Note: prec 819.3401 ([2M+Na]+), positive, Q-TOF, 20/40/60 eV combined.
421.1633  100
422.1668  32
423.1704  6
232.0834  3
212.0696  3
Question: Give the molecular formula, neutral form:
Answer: C24H22N4O2
Question: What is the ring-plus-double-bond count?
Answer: 16
Question: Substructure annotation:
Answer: amide, benzene ring, imidazole
Question: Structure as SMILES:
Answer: O=C(CCCNC(=O)c1ccccc1)Nc1ccccc1-c1nc2ccccc2[nH]1
